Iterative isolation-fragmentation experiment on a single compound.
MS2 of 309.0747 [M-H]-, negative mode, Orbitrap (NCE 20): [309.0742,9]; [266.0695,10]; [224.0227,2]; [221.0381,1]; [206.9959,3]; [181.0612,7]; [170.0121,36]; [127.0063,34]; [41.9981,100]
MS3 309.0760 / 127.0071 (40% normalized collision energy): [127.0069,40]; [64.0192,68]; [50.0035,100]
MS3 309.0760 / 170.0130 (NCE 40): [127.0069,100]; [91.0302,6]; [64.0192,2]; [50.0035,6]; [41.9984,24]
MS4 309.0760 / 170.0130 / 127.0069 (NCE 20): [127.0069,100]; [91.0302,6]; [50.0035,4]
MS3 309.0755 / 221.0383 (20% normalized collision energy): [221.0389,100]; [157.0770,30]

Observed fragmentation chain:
C13H14ClN4O3-, minus C8H10N2O3 gives C5H4ClN2-
C13H14ClN4O3-, minus C7H9NO2 gives C6H5ClN3O-, minus CHNO gives C5H4ClN2-
Proposed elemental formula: C13H15ClN4O3. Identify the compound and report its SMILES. Clc1cncc(NC(=O)NC2CC(=O)N(C(C)C)C2=O)c1.
